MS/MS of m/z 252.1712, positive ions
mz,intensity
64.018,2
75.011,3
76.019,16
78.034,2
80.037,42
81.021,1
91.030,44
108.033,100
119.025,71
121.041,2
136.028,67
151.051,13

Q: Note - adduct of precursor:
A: [M+H]+
Q: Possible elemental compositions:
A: C13H21N3O2 (+2.2 ppm), C11H26NO3P (-4.4 ppm), C12H26ClNO2 (-5.1 ppm), C8H22ClN7 (+5.6 ppm); 5 CHNOPSFCl formulas within 10 ppm
Q: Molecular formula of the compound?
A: C13H21N3O2
Q: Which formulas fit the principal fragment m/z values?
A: 136.028 C6H4N2O2+; 119.025 C6H3N2O+; 108.033 C5H4N2O+; 91.030 C5H3N2+; 80.037 C4H4N2+
Q: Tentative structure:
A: CCC(CC)N(C)C(=O)Nc1ccc(OC)nc1
Q: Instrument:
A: Bruker timsTOF Pro 2
Q: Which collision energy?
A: 60 eV
Q: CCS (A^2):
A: 162.5
